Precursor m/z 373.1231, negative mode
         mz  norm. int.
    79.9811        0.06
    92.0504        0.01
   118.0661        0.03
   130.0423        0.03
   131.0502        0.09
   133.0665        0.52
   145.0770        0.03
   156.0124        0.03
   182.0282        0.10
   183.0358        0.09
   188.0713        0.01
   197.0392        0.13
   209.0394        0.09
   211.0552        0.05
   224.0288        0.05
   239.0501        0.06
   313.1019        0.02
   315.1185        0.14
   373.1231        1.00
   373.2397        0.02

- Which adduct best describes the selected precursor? [M-H]-
- So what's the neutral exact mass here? 374.1300
- Suggest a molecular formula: C19H22N2O4S
- Elucidated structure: CC(NC(=O)COc1ccc2c(c1)CCC2)c1cccc(S(N)(=O)=O)c1
- Name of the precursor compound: 2-(2,3-dihydro-1H-inden-5-yloxy)-N-[1-(3-sulfamoylphenyl)ethyl]acetamide
- MS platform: Bruker timsTOF Pro 2
- CE: 20/40/60 eV combined
- CCS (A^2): 185.2
